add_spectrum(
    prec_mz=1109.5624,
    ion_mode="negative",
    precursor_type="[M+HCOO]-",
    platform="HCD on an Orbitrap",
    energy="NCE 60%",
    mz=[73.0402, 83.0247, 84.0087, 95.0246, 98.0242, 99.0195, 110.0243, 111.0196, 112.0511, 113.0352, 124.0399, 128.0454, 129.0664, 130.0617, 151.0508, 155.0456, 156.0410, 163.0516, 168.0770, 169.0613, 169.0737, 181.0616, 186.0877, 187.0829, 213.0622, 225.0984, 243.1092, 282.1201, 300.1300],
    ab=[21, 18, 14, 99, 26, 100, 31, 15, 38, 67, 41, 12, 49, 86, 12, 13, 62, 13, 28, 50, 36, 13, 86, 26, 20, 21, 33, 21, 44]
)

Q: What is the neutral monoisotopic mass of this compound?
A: 1064.5641
Q: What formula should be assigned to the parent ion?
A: C51H81N8O19-
Q: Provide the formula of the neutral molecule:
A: C50H80N8O17
Q: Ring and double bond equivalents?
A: 15
Q: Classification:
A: Carboxylic acids and derivatives / Amino acids, peptides, and analogues
Q: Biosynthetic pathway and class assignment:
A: Amino acids and Peptides > Oligopeptides > Cyclic peptides
Q: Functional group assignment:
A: amide, lactam, phenol, alcohol, benzene ring, pyrrolidine, long alkyl chain
Q: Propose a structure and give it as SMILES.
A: CCC(C)CC(C)CCCCCCCCC(=O)NC1CC(O)C(O)NC(=O)C2C(O)CCN2C(=O)C(C(O)CC(N)=O)NC(=O)C(C(O)C(O)c2ccc(O)cc2)NC(=O)C2CC(O)CN2C(=O)C(C(C)O)NC1=O
Q: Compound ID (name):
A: Pneumocandin B0
Q: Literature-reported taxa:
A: Glarea lozoyensis
